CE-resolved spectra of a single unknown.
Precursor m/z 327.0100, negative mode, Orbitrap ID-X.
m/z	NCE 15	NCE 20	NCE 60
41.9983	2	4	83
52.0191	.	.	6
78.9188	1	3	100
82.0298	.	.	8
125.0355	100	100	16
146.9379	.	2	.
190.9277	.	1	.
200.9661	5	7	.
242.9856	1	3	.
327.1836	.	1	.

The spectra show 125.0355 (C5H5N2O2-) as the strongest signal at low energy, with 78.9188 (Br-) taking its place at high energy.
1. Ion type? [M-H]-
2. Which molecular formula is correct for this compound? C11H13BrN4O3
3. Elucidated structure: Cn1cc(Br)cc(NC(=O)NC2(C(N)=O)CC2)c1=O
